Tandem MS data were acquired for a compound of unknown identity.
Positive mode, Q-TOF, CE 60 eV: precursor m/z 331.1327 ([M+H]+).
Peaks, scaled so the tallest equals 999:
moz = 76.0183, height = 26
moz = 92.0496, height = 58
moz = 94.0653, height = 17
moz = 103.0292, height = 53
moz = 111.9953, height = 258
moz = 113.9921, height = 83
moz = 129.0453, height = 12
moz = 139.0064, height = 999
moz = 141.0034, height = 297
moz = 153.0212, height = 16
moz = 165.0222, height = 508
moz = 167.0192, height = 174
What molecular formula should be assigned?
C17H19ClN4O
Annotation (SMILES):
c1cc(Cl)cn2cc(CN(CCCO)Cc3cccnc3)nc12
Record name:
3-[({6-chloroimidazo[1,2-a]pyridin-2-yl}methyl)[(pyridin-3-yl)methyl]amino]propan-1-ol
